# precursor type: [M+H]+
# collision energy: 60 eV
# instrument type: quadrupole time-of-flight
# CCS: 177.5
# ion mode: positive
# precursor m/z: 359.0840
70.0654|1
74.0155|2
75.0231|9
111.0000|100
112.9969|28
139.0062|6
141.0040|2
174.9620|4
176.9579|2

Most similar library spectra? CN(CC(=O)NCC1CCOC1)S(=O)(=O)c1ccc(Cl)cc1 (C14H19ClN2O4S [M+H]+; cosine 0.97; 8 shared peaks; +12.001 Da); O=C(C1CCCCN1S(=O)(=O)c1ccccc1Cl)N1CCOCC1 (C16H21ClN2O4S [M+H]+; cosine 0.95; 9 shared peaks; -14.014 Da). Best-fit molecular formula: C15H19ClN2O4S. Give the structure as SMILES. O=C(C1CCCN1S(=O)(=O)c1ccc(Cl)cc1)N1CCOCC1.
